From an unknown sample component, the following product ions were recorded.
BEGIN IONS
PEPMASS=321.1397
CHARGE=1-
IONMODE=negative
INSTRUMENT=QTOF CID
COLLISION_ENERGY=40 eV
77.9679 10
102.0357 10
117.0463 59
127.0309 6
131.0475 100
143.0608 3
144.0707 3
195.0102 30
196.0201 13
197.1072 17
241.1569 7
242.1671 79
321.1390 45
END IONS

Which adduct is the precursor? [M-H]-. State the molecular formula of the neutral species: C15H22N4O2S. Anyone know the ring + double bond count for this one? 7. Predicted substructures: tertiary amine; aniline nitrogen; nitrile; sulfonamide; benzene ring. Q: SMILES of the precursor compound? CN(C)C1CCCC(Nc2ccc(S(N)(=O)=O)cc2C#N)C1.
